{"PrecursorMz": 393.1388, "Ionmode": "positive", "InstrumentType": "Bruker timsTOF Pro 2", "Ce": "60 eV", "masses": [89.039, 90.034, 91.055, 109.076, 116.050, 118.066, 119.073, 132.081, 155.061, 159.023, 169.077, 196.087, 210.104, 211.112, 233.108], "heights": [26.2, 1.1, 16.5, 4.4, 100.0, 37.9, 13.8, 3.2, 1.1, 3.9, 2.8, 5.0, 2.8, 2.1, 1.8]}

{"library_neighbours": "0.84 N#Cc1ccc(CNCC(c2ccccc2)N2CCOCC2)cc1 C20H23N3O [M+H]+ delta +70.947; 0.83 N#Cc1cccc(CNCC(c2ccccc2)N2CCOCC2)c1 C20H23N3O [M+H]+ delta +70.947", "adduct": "[M+H]+", "candidate_formulas": "C21H20N4O2S (+2.1 ppm), C15H28ClF2O5P (-4.0 ppm), C14H20F3N6O2P (-5.7 ppm), C15H31Cl2O5P (+7.4 ppm), C18H22Cl2N6 (+8.2 ppm); 152 CHNOPSFCl formulas within 10 ppm", "formula": "C21H20N4O2S", "smiles": "Cc1nn(Cc2ccc(C#N)cc2)c(C)c1S(=O)(=O)N1CCc2ccccc21", "name": "4-{[4-(2,3-dihydro-1H-indole-1-sulfonyl)-3,5-dimethyl-1H-pyrazol-1-yl]methyl}benzonitrile"}
